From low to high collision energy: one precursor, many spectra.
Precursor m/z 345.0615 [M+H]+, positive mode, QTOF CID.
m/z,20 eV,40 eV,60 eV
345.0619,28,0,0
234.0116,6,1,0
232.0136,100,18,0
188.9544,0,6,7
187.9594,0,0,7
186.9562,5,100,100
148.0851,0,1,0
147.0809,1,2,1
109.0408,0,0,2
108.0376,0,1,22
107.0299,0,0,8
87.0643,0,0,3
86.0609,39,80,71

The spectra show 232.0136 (C9H12BrFN+) as the strongest signal at low energy, with 186.9562 (C7H5BrF+) taking its place at high energy.
{"formula": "C14H18BrFN2O2", "smiles": "CCN(Cc1cc(Br)ccc1F)C(=O)C1COCCN1"}
